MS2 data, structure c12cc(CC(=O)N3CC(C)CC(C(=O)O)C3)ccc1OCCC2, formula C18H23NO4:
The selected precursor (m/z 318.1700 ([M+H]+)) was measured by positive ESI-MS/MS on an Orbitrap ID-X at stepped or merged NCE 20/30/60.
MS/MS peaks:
91.0538 10 C7H7+
98.0960 53 C6H12N+
119.0488 11 C8H7O+
126.0909 31 C7H12NO+
144.1016 88 C7H14NO2+
147.0800 100 C10H11O+
300.1595 17 C18H22NO3+
318.1699 69 C18H24NO4+
